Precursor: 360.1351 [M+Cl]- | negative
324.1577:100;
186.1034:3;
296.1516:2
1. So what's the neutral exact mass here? 325.1651
2. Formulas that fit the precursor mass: C13H28NO6P (+0.8 ppm), C16H19N7O (+1.8 ppm), C8H20F5N7O (+2.3 ppm); 16 CHNOPSFCl formulas within 5 ppm
3. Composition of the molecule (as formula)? C16H19N7O
4. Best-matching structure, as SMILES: O=C(CCCn1cnnn1)N1CCCC1c1nc2ccccc2[nH]1
5. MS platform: Orbitrap ID-X
6. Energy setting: NCE 15%
